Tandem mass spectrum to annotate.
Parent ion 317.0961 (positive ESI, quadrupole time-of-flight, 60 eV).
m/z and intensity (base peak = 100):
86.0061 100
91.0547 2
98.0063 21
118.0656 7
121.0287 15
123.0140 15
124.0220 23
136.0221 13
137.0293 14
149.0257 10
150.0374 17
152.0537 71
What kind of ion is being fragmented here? [M+H]+
Exact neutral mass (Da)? 316.0882
Molecular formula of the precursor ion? C16H17N2O3S+
Top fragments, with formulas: 152.0537 C8H10NS+, 150.0374 C8H8NS+, 124.0220 C6H6NS+, 98.0063 C4H4NS+, 86.0061 C3H4NS+
m/z 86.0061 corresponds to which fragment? C3H4NS+
Which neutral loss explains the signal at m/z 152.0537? C8H7NO3
What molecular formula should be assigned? C16H16N2O3S
Rings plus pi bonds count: 10
What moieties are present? carboxylic acid; amide; benzene ring; thiazole
Identify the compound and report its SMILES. O=C(O)c1cccc(C(=O)NC2(c3nccs3)CCCC2)c1
